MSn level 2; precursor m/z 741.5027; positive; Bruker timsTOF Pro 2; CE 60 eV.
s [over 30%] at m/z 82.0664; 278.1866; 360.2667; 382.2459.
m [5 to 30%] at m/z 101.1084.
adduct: [2M+Na]+
neutral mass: 359.2573
formula: C21H33N3O2
precursor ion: C42H66N6NaO4+
fragments: 382.2459 C21H33N3NaO2+; 278.1866 C15H24N3O2+; 101.1084 C5H13N2+; 82.0664 C5H8N+
smiles: CCC(OC1CCCCC1)C(=O)NC1CCN(Cc2cccnc2)CC1
name: 2-(cyclohexyloxy)-N-{1-[(pyridin-3-yl)methyl]piperidin-4-yl}butanamide
